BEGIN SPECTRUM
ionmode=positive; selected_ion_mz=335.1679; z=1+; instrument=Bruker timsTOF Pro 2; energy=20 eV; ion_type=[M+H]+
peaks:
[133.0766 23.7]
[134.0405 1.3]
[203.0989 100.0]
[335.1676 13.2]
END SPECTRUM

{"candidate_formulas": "C9H24F2N6O3S (+2.3 ppm), C20H19FN4 (+3.7 ppm), C14H26F4O2S (+5.0 ppm); 40 CHNOPSFCl formulas within 10 ppm", "formula": "C20H19FN4", "fragments": "203.0989 C12H12FN2+; 133.0766 C8H9N2+", "smiles": "Cc1ccc2[nH]c(C3CCCN3Cc3cccc(C#N)c3F)nc2c1"}
